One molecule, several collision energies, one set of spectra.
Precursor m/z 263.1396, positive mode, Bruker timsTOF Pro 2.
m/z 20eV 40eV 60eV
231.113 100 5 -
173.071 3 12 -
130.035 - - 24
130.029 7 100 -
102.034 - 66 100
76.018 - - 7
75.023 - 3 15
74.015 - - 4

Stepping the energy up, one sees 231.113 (C13H15N2O2+) lose its lead to 102.034 (C7H4N+).
1. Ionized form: [M+H]+
2. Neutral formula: C14H18N2O3
3. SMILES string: COCCN(CCOC)C(=O)c1cccc(C#N)c1
